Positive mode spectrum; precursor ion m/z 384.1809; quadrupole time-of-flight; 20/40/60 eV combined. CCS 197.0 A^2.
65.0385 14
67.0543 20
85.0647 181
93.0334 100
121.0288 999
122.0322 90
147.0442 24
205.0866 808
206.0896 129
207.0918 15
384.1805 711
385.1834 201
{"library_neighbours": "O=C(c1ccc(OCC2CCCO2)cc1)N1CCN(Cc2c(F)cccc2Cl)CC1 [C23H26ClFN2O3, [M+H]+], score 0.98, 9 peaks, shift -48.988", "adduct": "[M+H]+", "neutral_mass": "383.1733", "formula": "C22H25NO5", "fragments": "205.0866 C12H13O3+, 121.0288 C7H5O2+, 93.0334 C6H5O+, 85.0647 C5H9O+", "rdbe": "11", "smiles": "CN(CC1COc2ccccc2O1)C(=O)c1ccc(OCC2CCCO2)cc1"}
